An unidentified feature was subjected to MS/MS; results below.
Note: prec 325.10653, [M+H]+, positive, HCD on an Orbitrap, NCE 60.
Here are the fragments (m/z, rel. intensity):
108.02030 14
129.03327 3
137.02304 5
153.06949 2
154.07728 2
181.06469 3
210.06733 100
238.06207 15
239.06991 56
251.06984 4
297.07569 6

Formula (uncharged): C19H16O5. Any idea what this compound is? Efloxate. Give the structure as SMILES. CCOC(=O)COc1ccc2c(=O)cc(-c3ccccc3)oc2c1.
